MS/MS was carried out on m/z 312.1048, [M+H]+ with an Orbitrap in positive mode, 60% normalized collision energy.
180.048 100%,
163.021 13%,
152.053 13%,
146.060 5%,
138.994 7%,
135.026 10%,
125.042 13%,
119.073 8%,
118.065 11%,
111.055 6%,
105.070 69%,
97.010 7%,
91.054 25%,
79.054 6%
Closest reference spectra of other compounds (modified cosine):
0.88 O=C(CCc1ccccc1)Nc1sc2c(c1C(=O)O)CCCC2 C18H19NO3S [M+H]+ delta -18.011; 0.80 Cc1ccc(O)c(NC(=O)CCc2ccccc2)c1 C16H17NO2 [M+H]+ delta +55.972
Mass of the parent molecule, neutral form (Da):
311.0980
Formula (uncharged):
C18H17NO2S
Exercise: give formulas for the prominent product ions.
180.048 C9H10NOS+, 105.070 C8H9+, 91.054 C7H7+, 79.054 C6H7+
Characteristic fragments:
91.054 = benzyl/tropylium
Proposed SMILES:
O=c1oc(CCc2ccccc2)nc2sc3c(c12)CCCC3
